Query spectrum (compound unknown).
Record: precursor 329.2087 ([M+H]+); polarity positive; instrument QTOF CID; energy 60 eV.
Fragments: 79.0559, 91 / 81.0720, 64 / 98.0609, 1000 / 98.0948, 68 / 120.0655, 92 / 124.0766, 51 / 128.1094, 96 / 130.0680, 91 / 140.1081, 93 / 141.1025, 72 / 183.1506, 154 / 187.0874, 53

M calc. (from [M+H]+): 329.2087 - 1.0073 = 328.2014 Da
Tolerance 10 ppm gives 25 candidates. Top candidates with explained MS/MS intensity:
C17H24N6O +0.8 ppm, 92%
C14H25FN6O2 -2.7 ppm, 89%
C15H29N4O2P -4.2 ppm, 85%
Candidate C17H24N6O preferred (+0.8 ppm, RDBE 9); candidates such as C14H25FN6O2 achieve the same coverage only with more heteroatom kinds.
Fragment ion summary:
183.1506 C10H19N2O+, loss of C7H6N4
140.1081 C8H14NO+, loss of C9H11N5
128.1094 C7H14NO+, loss of C10H11N5
98.0609 C5H8NO+, loss of C12H17N5
79.0559 C6H7+, loss of C11H18N6O
Portions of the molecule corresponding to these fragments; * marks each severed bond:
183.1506 *CCCC(=O)N1CCC(N)CC1C
140.1081 *CC(=O)N1CCC(*)CC1C
128.1094 *C(=O)N1CCC(*)CC1C
79.0559 *c1ccccc1
Hence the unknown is CC1CC(N)CCN1C(=O)CCCn1nnc(-c2ccccc2)n1, corresponding to C17H24N6O.
